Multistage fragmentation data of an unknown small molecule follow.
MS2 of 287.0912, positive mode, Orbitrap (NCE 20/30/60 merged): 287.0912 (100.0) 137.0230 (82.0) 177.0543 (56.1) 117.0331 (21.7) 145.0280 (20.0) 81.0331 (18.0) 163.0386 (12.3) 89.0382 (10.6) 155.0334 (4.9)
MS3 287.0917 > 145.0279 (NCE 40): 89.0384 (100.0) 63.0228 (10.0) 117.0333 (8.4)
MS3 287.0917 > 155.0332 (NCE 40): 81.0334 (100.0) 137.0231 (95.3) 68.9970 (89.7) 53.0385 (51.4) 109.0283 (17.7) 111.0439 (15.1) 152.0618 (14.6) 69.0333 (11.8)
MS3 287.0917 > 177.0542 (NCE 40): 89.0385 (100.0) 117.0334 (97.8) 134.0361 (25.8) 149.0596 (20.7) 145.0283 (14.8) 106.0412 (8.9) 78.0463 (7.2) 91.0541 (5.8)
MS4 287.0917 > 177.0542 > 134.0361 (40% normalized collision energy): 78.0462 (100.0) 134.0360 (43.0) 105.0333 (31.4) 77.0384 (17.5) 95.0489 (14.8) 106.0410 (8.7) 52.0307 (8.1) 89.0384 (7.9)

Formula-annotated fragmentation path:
C16H15O5+ -(C7H10O3)-> C9H5O2+
C16H15O5+ -(C6H6O2)-> C10H9O3+ -(C2H3O)-> C8H6O2+
ADDUCT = [M+H]+
FORMULA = C16H14O5
NAME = Homobutein
SMILES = COc1cc(C=CC(=O)c2ccc(O)cc2O)ccc1O
